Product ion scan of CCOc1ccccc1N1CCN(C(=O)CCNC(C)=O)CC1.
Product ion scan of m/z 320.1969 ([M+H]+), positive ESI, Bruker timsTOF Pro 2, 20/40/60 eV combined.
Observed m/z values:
{207.1502, 100%} [C12H19N2O+];{320.1976, 77%} [C17H26N3O3+];{261.1609, 18%} [C15H21N2O2+];{164.1080, 17%} [C10H14NO+];{136.0763, 14%} [C8H10NO+];{114.0556, 11%} [C5H8NO2+];{278.1872, 9%} [C15H24N3O2+];{120.0451, 8%} [C7H6NO+];{218.1187, 6%} [C13H16NO2+];{135.0687, 6%} [C8H9NO+];{118.0659, 5%} [C8H8N+];{124.0762, 4%} [C7H10NO+];{134.0606, 4%} [C8H8NO+];{72.0446, 3%} [C3H6NO+];{205.1338, 3%} [C12H17N2O+];{148.0764, 3%} [C9H10NO+];{204.1264, 2%} [C12H16N2O+];{233.1294, 2%} [C13H17N2O2+];{91.0547, 2%} [C7H7+];{150.0922, 2%} [C9H12NO+]
CCS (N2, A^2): 171.8
